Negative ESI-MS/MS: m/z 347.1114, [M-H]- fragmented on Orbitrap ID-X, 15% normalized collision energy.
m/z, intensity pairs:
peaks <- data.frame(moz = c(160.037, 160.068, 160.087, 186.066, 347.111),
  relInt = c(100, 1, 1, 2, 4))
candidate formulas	C14H16N6O5 (+1.3 ppm), C11H20ClF3N4O3 (+3.1 ppm), C17H15F3N4O (-3.2 ppm), C17H21ClN4S (+3.2 ppm); 44 CHNOPSFCl formulas within 5 ppm
formula	C17H15F3N4O
groups	urea, benzene ring, imidazole, trifluoromethyl
smiles	Cc1nc2cc(NC(=O)Nc3cccc(C(F)(F)F)c3)ccc2n1C
